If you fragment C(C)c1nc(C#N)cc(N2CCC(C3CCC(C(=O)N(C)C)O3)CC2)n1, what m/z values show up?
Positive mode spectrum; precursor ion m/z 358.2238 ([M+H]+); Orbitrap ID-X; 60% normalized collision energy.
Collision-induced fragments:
strong (>30%): 161.082 [C8H9N4+]
medium (5-30%): 46.065 [C2H8N+] 72.044 [C3H6NO+] 91.054 [C7H7+] 93.070 [C7H9+] 132.056 [C7H6N3+] 149.082 [C7H9N4+] 175.098 [C9H11N4+] 257.176 [C15H21N4+] 285.171 [C16H21N4O+]
weak (<5%): 67.054 [C5H7+] 79.054 [C6H7+] 81.070 [C6H9+] 106.040 [C5H4N3+] 107.085 [C8H11+] 119.085 [C9H11+] 162.090 [C8H10N4+] 187.098 [C10H11N4+] 213.114 [C12H13N4+] 243.160 [C14H19N4+]
